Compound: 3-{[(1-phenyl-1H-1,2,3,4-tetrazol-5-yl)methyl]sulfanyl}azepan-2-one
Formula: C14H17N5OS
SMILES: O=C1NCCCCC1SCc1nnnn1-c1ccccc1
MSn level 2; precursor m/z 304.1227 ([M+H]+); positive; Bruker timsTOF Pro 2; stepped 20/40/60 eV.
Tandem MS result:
>30%:
101.0423 [C5H9S+]	130.0689 [C6H12NS+]	158.0640 [C7H12NOS+]
5-30%:
82.0654 [C5H8N+]	84.0807 [C5H10N+]	96.0809 [C6H10N+]	112.0760 [C6H10NO+]	116.0533 [C5H10NS+]	119.0610	128.0533 [C6H10NS+]	131.0628	132.0677	133.0762	144.0482 [C6H10NOS+]	163.0332	304.1231 [C14H18N5OS+]
<5%:
92.0498 [C6H6N+]	97.0885	104.0500	261.1060
